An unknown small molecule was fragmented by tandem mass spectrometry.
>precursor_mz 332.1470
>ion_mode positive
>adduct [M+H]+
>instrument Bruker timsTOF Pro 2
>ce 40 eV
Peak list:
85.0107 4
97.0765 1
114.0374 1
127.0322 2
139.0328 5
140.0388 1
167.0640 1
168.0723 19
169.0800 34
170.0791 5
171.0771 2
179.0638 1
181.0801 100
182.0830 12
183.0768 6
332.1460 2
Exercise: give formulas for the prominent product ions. 181.0801 C9H13N2S+, 169.0800 C8H13N2S+, 168.0723 C8H12N2S+, 139.0328 C6H7N2S+, 85.0107 C4H5S+. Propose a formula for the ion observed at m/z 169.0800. C8H13N2S+. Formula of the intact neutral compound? C14H25N3O2S2. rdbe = 4. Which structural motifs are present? aniline nitrogen; sulfonamide; pyrrolidine; thiazole. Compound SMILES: CC(C)CCS(=O)(=O)NCCc1csc(N2CCCC2)n1.
